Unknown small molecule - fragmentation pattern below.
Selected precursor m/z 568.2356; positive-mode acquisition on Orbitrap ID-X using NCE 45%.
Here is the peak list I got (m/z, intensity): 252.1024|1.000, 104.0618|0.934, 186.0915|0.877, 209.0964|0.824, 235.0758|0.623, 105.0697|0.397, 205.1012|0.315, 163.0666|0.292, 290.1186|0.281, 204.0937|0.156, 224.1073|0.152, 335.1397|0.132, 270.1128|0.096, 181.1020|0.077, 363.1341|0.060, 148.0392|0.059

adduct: [M+H]+
neutral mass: 567.2282
precursor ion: C32H31FN5O4+
formula: C32H30FN5O4
groups: lactam, imide, tertiary amine, aniline nitrogen, nitrile, benzene ring, piperazine
smiles: N#Cc1ccc(N2CCN(Cc3ccc(COc4cccc5c4CN(C4CCC(=O)NC4=O)C5=O)cc3)CC2)c(F)c1
name: Mezigdomide
